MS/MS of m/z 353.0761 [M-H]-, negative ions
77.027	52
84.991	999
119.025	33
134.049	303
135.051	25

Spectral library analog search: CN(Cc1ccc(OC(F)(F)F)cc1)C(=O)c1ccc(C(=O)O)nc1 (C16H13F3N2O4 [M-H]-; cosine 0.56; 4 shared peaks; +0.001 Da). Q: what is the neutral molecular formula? C16H13F3N2O4. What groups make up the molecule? carboxylic acid, amide, benzene ring, pyridine, trifluoromethyl. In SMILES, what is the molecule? CN(Cc1ccccc1OC(F)(F)F)C(=O)c1ccc(C(=O)O)nc1. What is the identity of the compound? 5-[methyl({[2-(trifluoromethoxy)phenyl]methyl})carbamoyl]pyridine-2-carboxylic acid. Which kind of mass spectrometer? Bruker timsTOF Pro 2. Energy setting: 40 eV. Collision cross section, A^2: 184.7.
